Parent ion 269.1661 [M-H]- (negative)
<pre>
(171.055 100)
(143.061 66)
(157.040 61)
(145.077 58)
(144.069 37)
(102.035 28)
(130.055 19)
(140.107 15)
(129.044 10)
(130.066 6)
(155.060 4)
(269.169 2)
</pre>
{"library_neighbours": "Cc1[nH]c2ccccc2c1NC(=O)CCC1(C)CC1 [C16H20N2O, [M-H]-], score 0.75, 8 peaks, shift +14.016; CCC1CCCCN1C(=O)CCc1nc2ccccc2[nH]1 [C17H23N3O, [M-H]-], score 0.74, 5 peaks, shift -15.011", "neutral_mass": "270.1732", "candidate_formulas": "C17H22N2O (+0.6 ppm), C7H23FN8S (-6.2 ppm), C16H27ClO (-6.2 ppm), C11H24F2N2O3 (-7.9 ppm); 10 CHNOPSFCl formulas within 10 ppm", "formula": "C17H22N2O", "smiles": "C=CCC(C)(C)CC(=O)Nc1c(C)[nH]c2ccccc12", "instrument": "Bruker timsTOF Pro 2", "collision_energy": "40 eV", "ccs": "166.0"}
